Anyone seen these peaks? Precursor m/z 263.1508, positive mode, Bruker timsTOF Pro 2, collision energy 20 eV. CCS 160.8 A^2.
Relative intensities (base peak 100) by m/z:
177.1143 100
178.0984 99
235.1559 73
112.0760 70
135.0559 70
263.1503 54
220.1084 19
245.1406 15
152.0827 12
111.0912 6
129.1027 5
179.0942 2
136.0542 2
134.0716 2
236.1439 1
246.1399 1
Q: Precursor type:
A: [M+H]+
Q: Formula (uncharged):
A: C13H18N4O2
Q: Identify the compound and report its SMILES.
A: C1CCc2c(C(=O)N3CCNC(=O)C3(C)C)n[nH]c21
